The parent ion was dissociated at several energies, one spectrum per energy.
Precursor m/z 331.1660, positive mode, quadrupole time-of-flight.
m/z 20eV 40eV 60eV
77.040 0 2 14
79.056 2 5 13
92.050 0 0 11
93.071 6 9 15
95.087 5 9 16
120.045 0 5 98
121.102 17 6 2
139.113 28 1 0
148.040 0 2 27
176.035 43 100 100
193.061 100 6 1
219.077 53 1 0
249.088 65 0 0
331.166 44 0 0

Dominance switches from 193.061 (C9H9N2O3+) to 176.035 (C9H6NO3+) across the collision energy range.
{"adduct": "[M+H]+", "fragments": "249.088 C12H13N2O4+; 219.077 C11H11N2O3+; 193.061 C9H9N2O3+; 176.035 C9H6NO3+; 148.040 C8H6NO2+; 139.113 C9H15O+; 121.102 C9H13+; 120.045 C7H6NO+", "formula": "C18H22N2O4", "smiles": "C1COC2(CCCC2)CC1NC(=O)c1cccc2c1oc(=O)n2C", "name": "3-methyl-N-{6-oxaspiro[4.5]decan-9-yl}-2-oxo-2,3-dihydro-1,3-benzoxazole-7-carboxamide"}
